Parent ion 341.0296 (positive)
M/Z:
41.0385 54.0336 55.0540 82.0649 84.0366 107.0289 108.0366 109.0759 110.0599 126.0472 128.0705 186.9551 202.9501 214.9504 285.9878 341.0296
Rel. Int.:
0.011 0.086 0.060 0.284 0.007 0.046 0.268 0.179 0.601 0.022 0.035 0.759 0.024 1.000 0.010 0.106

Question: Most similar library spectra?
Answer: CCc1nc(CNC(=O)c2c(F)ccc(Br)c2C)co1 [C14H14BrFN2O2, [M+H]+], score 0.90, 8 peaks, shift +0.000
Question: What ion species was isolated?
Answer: [M+H]+
Question: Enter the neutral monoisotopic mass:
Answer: 340.0223
Question: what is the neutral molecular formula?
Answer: C14H14BrFN2O2
Question: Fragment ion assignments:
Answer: 214.9504 C8H5BrFO+; 186.9551 C7H5BrF+; 110.0599 C6H8NO+; 109.0759 C6H9N2+; 108.0366 C7H5F+; 107.0289 C7H4F+; 82.0649 C5H8N+; 54.0336 C3H4N+
Question: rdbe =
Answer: 8
Question: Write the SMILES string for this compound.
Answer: CCc1nc(CNC(=O)c2cc(F)cc(Br)c2C)co1
Question: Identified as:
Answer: 3-bromo-N-[(2-ethyl-1,3-oxazol-4-yl)methyl]-5-fluoro-2-methylbenzamide
Question: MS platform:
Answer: Orbitrap ID-X
Question: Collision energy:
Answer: stepped or merged NCE 20/30/60
